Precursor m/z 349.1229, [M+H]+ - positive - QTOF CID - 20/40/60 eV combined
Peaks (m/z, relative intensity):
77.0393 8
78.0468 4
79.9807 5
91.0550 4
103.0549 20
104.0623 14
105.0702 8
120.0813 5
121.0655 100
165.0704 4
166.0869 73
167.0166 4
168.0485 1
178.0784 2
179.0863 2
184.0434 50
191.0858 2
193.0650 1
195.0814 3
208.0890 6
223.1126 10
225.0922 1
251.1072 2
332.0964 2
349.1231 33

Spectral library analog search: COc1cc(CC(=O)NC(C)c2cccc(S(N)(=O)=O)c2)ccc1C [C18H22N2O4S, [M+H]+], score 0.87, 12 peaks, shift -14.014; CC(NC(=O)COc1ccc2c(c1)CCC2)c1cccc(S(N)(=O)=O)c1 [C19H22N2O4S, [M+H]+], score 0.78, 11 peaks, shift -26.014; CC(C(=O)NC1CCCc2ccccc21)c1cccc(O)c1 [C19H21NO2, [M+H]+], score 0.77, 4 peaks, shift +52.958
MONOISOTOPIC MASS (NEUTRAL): 348.1144
Best-fit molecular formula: C17H20N2O4S
What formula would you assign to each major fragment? 184.0434 C8H10NO2S+, 166.0869 C9H12NO2+, 121.0655 C8H9O+
Suggested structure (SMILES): COc1ccc(CC(=O)NC(C)c2cccc(S(N)(=O)=O)c2)cc1
